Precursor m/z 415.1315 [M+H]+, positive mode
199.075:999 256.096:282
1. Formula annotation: C21H22N2O5S
2. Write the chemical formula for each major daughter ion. 256.096 C15H14NO3+, 199.075 C13H11O2+
3. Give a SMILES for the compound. O(CC)c1ccc2ccccc2c1C(=O)NC1C(=O)N2C1SC(C)(C)C2C(=O)O
4. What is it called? nafcillin
5. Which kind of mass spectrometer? Orbitrap ID-X
6. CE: NCE 15%
